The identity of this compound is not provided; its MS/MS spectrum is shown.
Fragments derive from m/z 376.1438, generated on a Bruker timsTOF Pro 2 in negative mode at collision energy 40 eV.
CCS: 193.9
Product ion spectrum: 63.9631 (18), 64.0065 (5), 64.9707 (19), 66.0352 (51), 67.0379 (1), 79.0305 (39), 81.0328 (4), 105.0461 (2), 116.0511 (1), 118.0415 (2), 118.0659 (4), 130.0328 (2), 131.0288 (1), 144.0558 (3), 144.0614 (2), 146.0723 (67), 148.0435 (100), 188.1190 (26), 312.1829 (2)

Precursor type [M-H]-; M(neutral) = 376.1438 + 1.0073 = 377.1511 Da.
Tolerance 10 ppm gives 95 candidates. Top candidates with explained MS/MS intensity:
C14H21F2N5O5 0.0 ppm, 89%
C11H24N9O2PS -0.1 ppm, 100%
C15H25F2N5S2 -2.3 ppm, 89%
C17H23N5O3S -2.9 ppm, 100%
C15H22F3N5OS +3.6 ppm, 89%
Equal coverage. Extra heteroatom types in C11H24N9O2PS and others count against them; C17H23N5O3S stands (-2.9 ppm, RDBE 9).
Identify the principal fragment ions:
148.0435 C5H10NO2S-, loss of C12H12N4O
146.0723 C8H8N3-, loss of C9H14N2O3S
79.0305 C4H3N2-, loss of C13H19N3O3S
66.0352 C4H4N-, loss of C13H18N4O3S
64.9707 HO2S-, loss of C17H21N5O
63.9631 O2S-, loss of C17H22N5O
Possible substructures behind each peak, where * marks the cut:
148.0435 *S(=O)(=O)NC1CCCC1
146.0723 *c1cnn(C)c1-n1cccc1
79.0305 *c1cnn(C)c1*
66.0352 *n1cccc1
Conclusion: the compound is Cn1ncc(C(=O)N2CC(S(=O)(=O)NC3CCCC3)C2)c1-n1cccc1, formula C17H23N5O3S.
